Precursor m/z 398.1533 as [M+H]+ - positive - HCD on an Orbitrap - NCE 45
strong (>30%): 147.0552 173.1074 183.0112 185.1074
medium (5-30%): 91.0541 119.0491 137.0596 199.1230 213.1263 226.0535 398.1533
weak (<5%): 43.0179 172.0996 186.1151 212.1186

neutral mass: 397.1460
precursor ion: C21H24N3O3S+
fragments: 226.0535 C10H12NO3S+, 185.1074 C12H13N2+, 183.0112 C8H7O3S+, 173.1074 C11H13N2+, 91.0541 C7H7+
formula: C21H23N3O3S
groups: ketone; sulfonamide; benzene ring; pyrazole
smiles: CC(=O)c1ccc(S(=O)(=O)NCCn2nc(C)c(-c3ccccc3)c2C)cc1
